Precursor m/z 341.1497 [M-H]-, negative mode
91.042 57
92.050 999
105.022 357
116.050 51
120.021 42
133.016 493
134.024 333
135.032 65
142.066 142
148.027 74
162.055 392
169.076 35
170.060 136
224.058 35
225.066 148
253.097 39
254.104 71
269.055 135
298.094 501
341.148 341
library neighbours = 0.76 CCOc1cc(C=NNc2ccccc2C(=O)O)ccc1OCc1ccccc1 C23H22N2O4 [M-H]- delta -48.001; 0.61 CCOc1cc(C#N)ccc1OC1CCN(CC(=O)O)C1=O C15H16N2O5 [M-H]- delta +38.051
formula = C19H22N2O4
smiles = CCOc1cc(C=NNc2ccccc2C(=O)O)ccc1OC(C)C
instrument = Orbitrap ID-X, MSn scans merged into one pseudo-MS2
collision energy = stepped or merged NCE 20/30/40/60
